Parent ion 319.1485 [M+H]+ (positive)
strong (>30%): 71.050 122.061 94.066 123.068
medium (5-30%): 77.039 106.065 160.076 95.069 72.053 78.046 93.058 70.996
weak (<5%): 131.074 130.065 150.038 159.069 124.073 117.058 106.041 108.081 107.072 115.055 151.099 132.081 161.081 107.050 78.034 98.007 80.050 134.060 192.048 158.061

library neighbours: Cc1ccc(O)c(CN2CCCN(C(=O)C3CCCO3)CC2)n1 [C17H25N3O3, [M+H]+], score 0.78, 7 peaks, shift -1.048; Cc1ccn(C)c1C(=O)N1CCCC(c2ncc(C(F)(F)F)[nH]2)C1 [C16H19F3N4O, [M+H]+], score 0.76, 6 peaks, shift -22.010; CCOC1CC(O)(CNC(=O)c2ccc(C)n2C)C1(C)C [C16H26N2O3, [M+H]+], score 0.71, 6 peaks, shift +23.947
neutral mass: 318.1402
candidate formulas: C17H19F5 (+1.7 ppm), C17H22N2O2S (+3.2 ppm), C12H23ClN6S (+5.9 ppm), C19H20F2O2 (-6.0 ppm); 47 CHNOPSFCl formulas within 10 ppm
formula: C17H22N2O2S
diagnostic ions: 77.039 = phenyl
groups: aniline nitrogen; benzene ring; thiazole
smiles: CCOc1cc(C)ccc1NCc1csc(C2CCCO2)n1
name: 2-ethoxy-4-methyl-N-{[2-(oxolan-2-yl)-1,3-thiazol-4-yl]methyl}aniline
instrument: Bruker timsTOF Pro 2
collision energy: 60 eV
ccs: 179.6
